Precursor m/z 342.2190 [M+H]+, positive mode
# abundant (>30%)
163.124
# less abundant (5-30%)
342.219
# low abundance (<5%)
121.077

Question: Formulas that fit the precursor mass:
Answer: C14H33Cl2N5 (+1.2 ppm), C20H27N3O2 (+4.1 ppm), C17H31ClF3N (+5.9 ppm); 28 CHNOPSFCl formulas within 10 ppm
Question: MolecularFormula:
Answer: C20H27N3O2
Question: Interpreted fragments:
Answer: 163.124 C10H15N2+, 121.077 C7H9N2+
Question: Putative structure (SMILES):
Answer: CCOc1ccc(CC(=O)NC2CCCc3cn(C(C)C)nc32)cc1
Question: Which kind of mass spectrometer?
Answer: Bruker timsTOF Pro 2
Question: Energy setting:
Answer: 20 eV
